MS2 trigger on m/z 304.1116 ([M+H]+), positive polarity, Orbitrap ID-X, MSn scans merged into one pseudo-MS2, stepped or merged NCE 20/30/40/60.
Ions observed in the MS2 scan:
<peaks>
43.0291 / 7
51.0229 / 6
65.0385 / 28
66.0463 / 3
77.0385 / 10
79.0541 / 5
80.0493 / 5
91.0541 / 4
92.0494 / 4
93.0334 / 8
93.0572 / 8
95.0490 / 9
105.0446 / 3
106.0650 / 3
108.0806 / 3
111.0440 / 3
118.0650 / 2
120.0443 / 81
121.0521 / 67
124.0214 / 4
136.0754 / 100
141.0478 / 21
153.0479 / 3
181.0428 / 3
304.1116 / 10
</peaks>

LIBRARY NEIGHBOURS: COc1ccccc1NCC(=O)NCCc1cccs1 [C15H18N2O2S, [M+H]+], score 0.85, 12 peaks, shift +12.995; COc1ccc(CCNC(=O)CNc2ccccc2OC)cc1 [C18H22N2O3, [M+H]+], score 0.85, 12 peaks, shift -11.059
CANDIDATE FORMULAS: C9H16F3N3O5 (+0.4 ppm), C15H17N3O2S (+0.6 ppm), C23H13N (-1.6 ppm), C12H15F6NO (-4.8 ppm); 22 CHNOPSFCl formulas within 5 ppm
FORMULA: C15H17N3O2S
RDBE: 9
SMILES: COc1ccccc1NCC(=O)NN=Cc1sccc1C
